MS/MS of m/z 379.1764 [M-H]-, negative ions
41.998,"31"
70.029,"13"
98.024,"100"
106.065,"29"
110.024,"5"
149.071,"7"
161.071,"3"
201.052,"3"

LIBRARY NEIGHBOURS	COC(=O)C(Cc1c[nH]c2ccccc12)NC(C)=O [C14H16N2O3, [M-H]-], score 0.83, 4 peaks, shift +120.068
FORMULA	C21H24N4O3
FRAGMENTS	149.071 C8H9N2O-; 106.065 C7H8N-; 98.024 C4H4NO2-; 70.029 C3H4NO-; 41.998 CNO-
SMILES	O=C(CCNC(=O)C1CC(=O)N(Cc2ccccc2)C1)NCc1cccnc1
INSTRUMENT	Orbitrap ID-X
COLLISION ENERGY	NCE 60%
